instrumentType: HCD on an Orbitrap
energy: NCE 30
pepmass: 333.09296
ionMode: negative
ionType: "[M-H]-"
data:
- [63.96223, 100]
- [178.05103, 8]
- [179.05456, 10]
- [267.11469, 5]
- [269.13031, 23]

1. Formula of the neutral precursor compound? C16H18N2O4S
2. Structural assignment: Cc1cc(C(=O)Nc2ccc(N3CCCS3(=O)=O)cc2)c(C)o1
